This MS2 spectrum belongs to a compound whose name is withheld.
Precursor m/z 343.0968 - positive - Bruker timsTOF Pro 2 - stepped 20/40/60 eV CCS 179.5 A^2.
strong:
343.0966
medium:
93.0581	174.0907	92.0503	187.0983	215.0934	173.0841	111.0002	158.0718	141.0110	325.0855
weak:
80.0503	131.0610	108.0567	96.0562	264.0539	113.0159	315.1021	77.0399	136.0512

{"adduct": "[M+H]+", "formula": "C17H15ClN4O2", "smiles": "O=C(COc1cccc(Cl)c1)Nc1ccn(Cc2ccncc2)n1"}
